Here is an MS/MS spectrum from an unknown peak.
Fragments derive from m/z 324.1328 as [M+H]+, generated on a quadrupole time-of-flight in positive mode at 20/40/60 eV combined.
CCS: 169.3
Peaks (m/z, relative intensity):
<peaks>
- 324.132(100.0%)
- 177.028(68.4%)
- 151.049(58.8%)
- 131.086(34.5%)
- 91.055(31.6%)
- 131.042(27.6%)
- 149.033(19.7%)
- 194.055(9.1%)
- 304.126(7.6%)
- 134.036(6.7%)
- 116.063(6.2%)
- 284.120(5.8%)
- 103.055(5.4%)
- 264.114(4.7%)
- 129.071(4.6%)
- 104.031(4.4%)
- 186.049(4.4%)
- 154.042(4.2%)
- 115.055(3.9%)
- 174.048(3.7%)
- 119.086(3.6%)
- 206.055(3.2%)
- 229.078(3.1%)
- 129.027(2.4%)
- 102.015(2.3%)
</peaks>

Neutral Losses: FH (hydrogen fluoride) to 304.126
Formula: C16H16F3N3O
Rdbe: 9
Smiles: Cn1ncc(C(F)(F)F)c1C(=O)NCC1(c2ccccc2)CC1
